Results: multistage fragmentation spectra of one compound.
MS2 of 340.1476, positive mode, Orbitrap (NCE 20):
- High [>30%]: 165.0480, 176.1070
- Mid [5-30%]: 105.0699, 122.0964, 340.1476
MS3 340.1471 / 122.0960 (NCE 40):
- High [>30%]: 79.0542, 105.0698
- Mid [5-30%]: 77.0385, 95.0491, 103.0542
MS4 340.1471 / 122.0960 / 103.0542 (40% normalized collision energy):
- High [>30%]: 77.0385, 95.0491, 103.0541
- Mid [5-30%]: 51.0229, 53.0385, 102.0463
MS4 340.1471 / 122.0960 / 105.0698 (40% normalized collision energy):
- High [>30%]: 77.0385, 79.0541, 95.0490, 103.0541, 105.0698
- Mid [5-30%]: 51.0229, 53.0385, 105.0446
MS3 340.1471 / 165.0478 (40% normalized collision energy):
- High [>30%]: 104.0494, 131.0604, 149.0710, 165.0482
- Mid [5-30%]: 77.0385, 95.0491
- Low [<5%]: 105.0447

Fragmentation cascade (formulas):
C19H22N3OS+, minus C11H10N2OS gives C8H12N+, minus H5N gives C8H7+
C19H22N3OS+, minus C11H10N2OS gives C8H12N+, minus H3N gives C8H9+
C19H22N3OS+, minus C11H13NO gives C8H9N2S+
{"adduct": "[M+H]+", "formula": "C19H21N3OS", "smiles": "Cc1cc(C)c(C#N)c(SCCC(=O)NCCc2ccccc2)n1"}
